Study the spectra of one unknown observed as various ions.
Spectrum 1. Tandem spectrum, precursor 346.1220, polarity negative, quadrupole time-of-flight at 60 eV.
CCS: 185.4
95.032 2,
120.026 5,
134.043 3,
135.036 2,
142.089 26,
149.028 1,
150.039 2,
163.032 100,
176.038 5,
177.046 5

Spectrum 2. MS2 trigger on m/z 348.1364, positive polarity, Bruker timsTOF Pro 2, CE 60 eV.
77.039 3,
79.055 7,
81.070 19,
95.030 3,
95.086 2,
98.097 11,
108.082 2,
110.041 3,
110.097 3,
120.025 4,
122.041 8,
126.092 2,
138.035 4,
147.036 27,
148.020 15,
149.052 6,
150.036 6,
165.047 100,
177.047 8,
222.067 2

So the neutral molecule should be 347.1293 from 346.1220 as [M-H]-; 347.1291 from 348.1364 as [M+H]+.
Give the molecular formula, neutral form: C17H18FN3O4. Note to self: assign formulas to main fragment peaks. from the [M-H]- precursor, 177.046 C9H6FN2O-, 163.032 C8H4FN2O-, 142.089 C7H12NO2-. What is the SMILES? O=C(Cn1cnc2ccc(F)cc2c1=O)NC1(C(=O)O)CCCCC1. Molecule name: 1-[2-(6-fluoro-4-oxo-3,4-dihydroquinazolin-3-yl)acetamido]cyclohexane-1-carboxylic acid.
